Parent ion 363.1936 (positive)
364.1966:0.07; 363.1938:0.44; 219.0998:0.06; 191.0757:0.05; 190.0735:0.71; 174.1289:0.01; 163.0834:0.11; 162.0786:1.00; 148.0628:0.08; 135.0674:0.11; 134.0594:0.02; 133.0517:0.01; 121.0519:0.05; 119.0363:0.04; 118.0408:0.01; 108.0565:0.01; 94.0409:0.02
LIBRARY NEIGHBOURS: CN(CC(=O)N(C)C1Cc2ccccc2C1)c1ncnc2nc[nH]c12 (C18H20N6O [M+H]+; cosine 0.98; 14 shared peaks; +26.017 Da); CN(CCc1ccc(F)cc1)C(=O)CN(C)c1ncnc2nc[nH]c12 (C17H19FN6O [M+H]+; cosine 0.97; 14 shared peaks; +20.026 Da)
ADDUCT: [M+H]+
FORMULA: C20H22N6O
SMILES: Cc1ccccc1C1=CCN(C(=O)CN(C)c2ncnc3nc[nH]c23)CC1
NAME: 2-[methyl(7H-purin-6-yl)amino]-1-[4-(2-methylphenyl)-1,2,3,6-tetrahydropyridin-1-yl]ethan-1-one
INSTRUMENT: Bruker timsTOF Pro 2
COLLISION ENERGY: stepped 20/40/60 eV
CCS: 194.5
